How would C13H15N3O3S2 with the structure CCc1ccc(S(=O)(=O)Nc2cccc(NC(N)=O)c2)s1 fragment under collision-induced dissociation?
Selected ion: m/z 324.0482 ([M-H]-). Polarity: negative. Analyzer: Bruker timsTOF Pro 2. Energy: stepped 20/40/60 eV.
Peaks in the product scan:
strong (>30%): 324.0485 [C13H14N3O3S2-] 281.0430 [C12H13N2O2S2-] 190.0005 [C6H8NO2S2-]
medium (5-30%): 150.0381 111.0276 [C6H7S-] 77.9663 [NO2S-]
weak (<5%): 176.0540 174.9889 [C6H7O2S2-] 106.0537 [C6H6N2-]
CCS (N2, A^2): 172.8
